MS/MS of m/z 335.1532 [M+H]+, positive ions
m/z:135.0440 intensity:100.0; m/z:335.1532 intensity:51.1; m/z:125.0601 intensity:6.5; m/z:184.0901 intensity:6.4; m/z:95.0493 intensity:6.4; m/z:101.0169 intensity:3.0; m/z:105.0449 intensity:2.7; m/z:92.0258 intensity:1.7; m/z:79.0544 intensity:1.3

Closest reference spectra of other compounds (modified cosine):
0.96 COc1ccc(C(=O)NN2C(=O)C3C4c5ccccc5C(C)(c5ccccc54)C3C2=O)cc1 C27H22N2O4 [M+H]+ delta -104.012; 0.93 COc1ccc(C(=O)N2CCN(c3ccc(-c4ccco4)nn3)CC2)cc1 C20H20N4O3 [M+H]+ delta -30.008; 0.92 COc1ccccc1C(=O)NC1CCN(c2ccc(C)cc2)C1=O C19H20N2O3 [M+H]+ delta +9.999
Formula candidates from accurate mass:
C16H22N4O2S (-1.3 ppm), C11H25F2N2O5P (-3.0 ppm), C9H19FN10OS (+3.3 ppm); 26 CHNOPSFCl formulas within 5 ppm
Proposed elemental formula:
C16H22N4O2S
Interpreted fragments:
184.0901 C8H14N3S+; 135.0440 C8H7O2+; 95.0493 C6H7O+
Rings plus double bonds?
8
Structure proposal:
CCCCn1c(CNC(=O)c2ccc(OC)cc2)nnc1SC
Which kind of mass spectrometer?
Orbitrap ID-X
Collision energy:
stepped or merged NCE 20/30/60
